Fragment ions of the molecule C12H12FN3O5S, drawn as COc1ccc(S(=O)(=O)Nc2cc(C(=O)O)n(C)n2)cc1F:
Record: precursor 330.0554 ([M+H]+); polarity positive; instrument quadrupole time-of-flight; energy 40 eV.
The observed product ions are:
98.0242 25
125.0402 12
140.0460 100
141.0538 73
179.0622 15
190.0419 16
205.0652 57
220.0892 13
Ion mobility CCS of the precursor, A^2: 174.2
